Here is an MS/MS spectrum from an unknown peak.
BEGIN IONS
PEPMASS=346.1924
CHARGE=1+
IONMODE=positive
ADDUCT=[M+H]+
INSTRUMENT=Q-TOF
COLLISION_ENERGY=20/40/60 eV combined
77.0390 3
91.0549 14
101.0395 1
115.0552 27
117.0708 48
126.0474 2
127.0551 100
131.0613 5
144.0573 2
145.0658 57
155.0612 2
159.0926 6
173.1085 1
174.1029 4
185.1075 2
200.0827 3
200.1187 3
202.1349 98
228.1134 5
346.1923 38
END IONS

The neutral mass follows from [M+H]+ as 346.1924 - 1.0073 = 345.1851 Da.
The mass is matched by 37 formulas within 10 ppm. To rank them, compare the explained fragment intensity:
C19H24FN3O2 -0.4 ppm, 98%
C22H23N3O +2.9 ppm, 98%
C19H27N3OS -6.8 ppm, 98%
C15H20FN9 +7.4 ppm, 85%
Candidate C22H23N3O preferred (+2.9 ppm, RDBE 13); candidates such as C19H24FN3O2 achieve the same coverage only with more heteroatom kinds.
How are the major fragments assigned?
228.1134 C13H14N3O+, loss of C9H10
202.1349 C12H16N3+, loss of C10H8O
159.0926 C10H11N2+, loss of C12H13NO
145.0658 C10H9O+, loss of C12H15N3
131.0613 C8H7N2+, loss of C14H17NO
127.0551 C10H7+, loss of C12H17N3O
117.0708 C9H9+, loss of C13H15N3O
115.0552 C9H7+, loss of C13H17N3O
91.0549 C7H7+, loss of C15H17N3O; benzyl/tropylium
Confirmed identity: 2-[4-(2-phenylcyclopropanecarbonyl)-1,4-diazepan-1-yl]benzonitrile, C22H23N3O, N#Cc1ccccc1N1CCCN(C(=O)C2CC2c2ccccc2)CC1
